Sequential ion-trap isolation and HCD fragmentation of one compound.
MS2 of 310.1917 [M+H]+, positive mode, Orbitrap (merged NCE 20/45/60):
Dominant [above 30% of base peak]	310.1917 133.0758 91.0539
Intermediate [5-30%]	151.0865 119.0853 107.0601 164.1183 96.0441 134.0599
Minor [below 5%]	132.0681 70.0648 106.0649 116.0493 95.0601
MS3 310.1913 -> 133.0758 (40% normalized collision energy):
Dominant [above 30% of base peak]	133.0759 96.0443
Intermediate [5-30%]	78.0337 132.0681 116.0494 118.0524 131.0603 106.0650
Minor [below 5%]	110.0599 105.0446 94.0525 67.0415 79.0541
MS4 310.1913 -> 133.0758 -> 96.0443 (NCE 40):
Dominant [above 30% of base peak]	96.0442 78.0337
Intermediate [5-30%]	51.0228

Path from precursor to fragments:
C19H24N3O+ -(C11H15NO)-> C8H9N2+
1. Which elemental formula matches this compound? C19H23N3O
2. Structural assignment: C(=O)(C(CC)c1ccccc1)N(C)C1CN(c2ccccn2)C1
